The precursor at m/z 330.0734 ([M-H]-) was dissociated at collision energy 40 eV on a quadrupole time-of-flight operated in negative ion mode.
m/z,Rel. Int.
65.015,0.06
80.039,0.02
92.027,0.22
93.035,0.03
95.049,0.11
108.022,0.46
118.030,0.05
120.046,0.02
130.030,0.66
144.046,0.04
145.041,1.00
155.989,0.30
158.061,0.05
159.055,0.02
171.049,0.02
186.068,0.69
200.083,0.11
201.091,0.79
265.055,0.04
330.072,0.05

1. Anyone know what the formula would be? C13H15F2N3O3S
2. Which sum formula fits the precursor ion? C13H14F2N3O3S-
3. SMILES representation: FC(F)COc1ccc(S(=O)(=O)Nc2cc(C)nn2C)cc1
